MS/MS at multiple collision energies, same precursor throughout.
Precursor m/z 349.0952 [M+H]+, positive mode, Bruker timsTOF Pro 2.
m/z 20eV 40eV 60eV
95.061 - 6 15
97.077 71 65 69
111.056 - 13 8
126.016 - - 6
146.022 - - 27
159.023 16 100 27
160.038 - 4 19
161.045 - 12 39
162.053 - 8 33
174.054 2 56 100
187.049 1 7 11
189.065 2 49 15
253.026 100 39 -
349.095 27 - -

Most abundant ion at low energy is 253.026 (C8H8F3N2O2S+); at high energy it is 174.054 (C8H7F3N+).
Fragments	253.026 C8H8F3N2O2S+, 189.065 C8H8F3N2+, 187.049 C8H6F3N2+, 174.054 C8H7F3N+, 162.053 C7H7F3N+, 146.022 C6H3F3N+, 97.077 C5H9N2+
Formula	C13H15F3N4O2S
Smiles	Cc1c(S(=O)(=O)NCCc2ccc(C(F)(F)F)cn2)cnn1C
